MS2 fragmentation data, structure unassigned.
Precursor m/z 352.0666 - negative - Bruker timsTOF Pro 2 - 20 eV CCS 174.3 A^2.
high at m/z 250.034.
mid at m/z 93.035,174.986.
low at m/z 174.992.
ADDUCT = [M-H]-
NEUTRAL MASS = 353.0733
PRECURSOR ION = C16H15FNO5S-
FRAGMENTS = 250.034 C12H9FNO2S-
FORMULA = C16H16FNO5S
RDBE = 9
GROUPS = carboxylic acid, alcohol, aniline nitrogen, sulfonamide, benzene ring, aryl fluoride
SMILES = c1(S(=O)(=O)N(CC(C)O)c2ccccc2)ccc(F)c(C(=O)O)c1
